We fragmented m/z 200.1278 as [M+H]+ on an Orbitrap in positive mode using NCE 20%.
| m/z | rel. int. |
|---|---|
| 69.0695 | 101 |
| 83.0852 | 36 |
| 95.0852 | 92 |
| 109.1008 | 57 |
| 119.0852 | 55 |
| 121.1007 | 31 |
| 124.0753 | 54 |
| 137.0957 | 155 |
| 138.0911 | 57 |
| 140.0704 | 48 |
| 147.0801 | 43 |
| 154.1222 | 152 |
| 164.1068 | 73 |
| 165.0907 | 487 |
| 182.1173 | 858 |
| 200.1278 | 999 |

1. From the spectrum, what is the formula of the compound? C10H17NO3
2. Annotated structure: CC(C)CC1CC(C(=O)O)CC(=O)N1
